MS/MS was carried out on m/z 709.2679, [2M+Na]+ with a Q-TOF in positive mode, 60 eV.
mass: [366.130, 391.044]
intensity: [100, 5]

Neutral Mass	343.1395
Formula	C17H20F3NO3
